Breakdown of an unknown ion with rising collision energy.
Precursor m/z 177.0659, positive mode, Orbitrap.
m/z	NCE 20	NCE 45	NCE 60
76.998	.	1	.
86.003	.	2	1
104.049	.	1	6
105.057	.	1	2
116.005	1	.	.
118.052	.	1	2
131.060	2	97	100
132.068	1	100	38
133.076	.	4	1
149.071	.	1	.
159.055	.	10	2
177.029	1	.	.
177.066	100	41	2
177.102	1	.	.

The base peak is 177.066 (C9H9N2O2+) when the collision energy is low and 131.060 (C8H7N2+) when it is high.
Ion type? [M+H]+
Fragment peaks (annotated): 132.068 C8H8N2+; 131.060 C8H7N2+
Proposed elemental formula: C9H8N2O2
Annotation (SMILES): O=C(O)Cc1c[nH]c2cnccc12
